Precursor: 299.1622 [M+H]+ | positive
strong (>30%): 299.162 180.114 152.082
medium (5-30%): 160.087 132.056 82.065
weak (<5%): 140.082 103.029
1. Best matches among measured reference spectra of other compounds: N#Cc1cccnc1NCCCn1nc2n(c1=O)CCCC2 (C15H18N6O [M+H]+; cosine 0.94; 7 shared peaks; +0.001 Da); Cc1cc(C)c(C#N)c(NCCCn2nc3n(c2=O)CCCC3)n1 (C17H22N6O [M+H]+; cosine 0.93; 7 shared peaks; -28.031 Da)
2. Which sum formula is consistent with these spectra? C15H18N6O
3. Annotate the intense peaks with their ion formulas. 180.114 C9H14N3O+, 160.087 C9H10N3+, 152.082 C7H10N3O+, 132.056 C7H6N3+, 103.029 C6H3N2+
4. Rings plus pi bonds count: 10
5. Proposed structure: N#Cc1ccc(NCCCn2nc3n(c2=O)CCCC3)nc1
6. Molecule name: 6-[(3-{3-oxo-2H,3H,5H,6H,7H,8H-[1,2,4]triazolo[4,3-a]pyridin-2-yl}propyl)amino]pyridine-3-carbonitrile
7. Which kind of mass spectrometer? Bruker timsTOF Pro 2
8. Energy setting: stepped 20/40/60 eV
9. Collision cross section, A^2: 174.2
